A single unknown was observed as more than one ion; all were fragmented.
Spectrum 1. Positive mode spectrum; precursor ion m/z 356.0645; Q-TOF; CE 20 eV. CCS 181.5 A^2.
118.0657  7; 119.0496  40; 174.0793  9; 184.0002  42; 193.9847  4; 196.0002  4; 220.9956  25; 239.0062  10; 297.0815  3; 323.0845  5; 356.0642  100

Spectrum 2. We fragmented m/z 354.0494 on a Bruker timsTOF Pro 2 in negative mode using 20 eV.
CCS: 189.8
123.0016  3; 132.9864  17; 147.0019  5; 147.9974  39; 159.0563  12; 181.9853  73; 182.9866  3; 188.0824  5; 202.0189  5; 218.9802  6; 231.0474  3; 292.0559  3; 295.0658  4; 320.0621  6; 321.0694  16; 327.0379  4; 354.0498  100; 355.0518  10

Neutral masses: 355.0572 from 356.0645 as [M+H]+; 355.0567 from 354.0494 as [M-H]-.
1. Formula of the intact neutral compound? C16H13N5OS2
2. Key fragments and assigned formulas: from the [M+H]+ precursor, 220.9956 C8H5N4S2+, 196.0002 C7H6N3S2+, 193.9847 C7H4N3S2+, 184.0002 C6H6N3S2+
3. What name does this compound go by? 2-({[5-(3-methylphenyl)-1,2,4-oxadiazol-3-yl]methyl}sulfanyl)thieno[2,3-d]pyrimidin-4-amine
4. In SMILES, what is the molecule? Cc1cccc(-c2nc(CSc3nc(N)c4ccsc4n3)no2)c1
